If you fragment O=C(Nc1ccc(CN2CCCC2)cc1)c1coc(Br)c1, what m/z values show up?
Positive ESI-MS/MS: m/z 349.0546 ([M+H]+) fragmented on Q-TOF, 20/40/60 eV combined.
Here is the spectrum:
ms2 = [(72.0808,14,"C4H10N+"),(107.0496,26),(116.9341,17,"C3H2Br+"),(172.9237,100,"C5H2BrO2+"),(277.9814,60,"C12H9BrNO2+")]
